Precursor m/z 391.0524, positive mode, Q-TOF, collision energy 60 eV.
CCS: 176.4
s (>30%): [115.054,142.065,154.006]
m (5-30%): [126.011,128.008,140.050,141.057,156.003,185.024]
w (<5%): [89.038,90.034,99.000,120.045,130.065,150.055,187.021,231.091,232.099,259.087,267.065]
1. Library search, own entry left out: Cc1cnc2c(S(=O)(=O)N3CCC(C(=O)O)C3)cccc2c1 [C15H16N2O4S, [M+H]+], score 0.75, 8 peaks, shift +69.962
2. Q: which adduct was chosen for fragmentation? [M+H]+
3. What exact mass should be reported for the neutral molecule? 390.0441
4. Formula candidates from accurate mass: C18H15ClN2O4S (+2.6 ppm), C20H13ClF2O4 (-4.9 ppm), C11H11F5N4O4S (+7.7 ppm); 226 CHNOPSFCl formulas within 10 ppm
5. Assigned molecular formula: C18H15ClN2O4S
6. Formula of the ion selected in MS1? C18H16ClN2O4S+
7. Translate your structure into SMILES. COC(=O)c1cc(NS(=O)(=O)c2cccc3cc(C)cnc23)ccc1Cl
